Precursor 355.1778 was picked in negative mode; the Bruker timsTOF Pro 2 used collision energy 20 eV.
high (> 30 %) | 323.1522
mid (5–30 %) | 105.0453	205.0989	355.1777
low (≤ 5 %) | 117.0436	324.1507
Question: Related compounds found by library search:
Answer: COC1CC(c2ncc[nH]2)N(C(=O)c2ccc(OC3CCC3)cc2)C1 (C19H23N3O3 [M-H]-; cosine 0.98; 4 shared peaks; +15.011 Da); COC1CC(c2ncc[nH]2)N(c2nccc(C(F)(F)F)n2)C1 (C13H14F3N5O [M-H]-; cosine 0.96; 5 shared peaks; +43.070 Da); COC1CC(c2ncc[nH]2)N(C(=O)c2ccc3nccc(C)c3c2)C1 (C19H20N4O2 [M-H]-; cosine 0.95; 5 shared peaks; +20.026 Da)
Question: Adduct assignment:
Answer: [M-H]-
Question: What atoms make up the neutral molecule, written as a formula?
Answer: C19H24N4O3
Question: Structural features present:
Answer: amide; methoxy; pyridine; pyrrolidine; imidazole
Question: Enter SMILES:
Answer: COC1CC(c2ncc[nH]2)N(C(=O)c2ccc(OC3CCCC3)nc2)C1
